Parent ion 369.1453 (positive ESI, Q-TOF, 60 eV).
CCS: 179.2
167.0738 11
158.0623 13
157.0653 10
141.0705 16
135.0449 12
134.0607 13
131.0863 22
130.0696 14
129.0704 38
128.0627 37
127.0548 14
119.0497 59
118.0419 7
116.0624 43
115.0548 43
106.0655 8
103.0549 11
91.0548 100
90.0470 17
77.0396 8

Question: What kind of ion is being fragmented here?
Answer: [M+H]+
Question: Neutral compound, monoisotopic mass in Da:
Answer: 368.1372
Question: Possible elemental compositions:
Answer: C16H27F2O3PS (-1.7 ppm), C20H20N2O5 (+2.2 ppm), C19H23F2O3P (+7.4 ppm); 99 CHNOPSFCl formulas within 10 ppm
Question: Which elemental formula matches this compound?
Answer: C20H20N2O5
Question: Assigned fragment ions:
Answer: 167.0738 C12H9N+; 158.0623 C10H8NO+; 135.0449 C8H7O2+; 134.0607 C8H8NO+; 119.0497 C8H7O+; 103.0549 C8H7+; 91.0548 C7H7+; 90.0470 C7H6+
Question: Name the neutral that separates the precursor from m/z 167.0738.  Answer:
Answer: C8H12NO5
Question: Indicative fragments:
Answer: 91.0548 = benzyl/tropylium; 77.0396 = phenyl
Question: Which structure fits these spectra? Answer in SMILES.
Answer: NC(=O)c1ccccc1OCc1cccc(C(=O)N(CC(=O)O)C2CC2)c1
